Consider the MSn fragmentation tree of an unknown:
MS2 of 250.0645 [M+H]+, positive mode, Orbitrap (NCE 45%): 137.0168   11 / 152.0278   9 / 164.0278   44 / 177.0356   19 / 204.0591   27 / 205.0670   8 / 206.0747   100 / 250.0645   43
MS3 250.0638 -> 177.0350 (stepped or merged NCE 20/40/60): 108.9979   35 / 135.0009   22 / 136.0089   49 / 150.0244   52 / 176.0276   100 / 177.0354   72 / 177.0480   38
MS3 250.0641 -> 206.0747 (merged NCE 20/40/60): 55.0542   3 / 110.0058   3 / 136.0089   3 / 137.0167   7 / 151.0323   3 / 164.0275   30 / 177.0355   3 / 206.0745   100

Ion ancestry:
C11H12N3O2S+ -(C3H5O2)-> C8H7N3S+
C11H12N3O2S+ -(CO2)-> C10H12N3S+
Formula	C11H11N3O2S
Smiles	O=C(O)C1CCCN1c1ncnc2sccc12
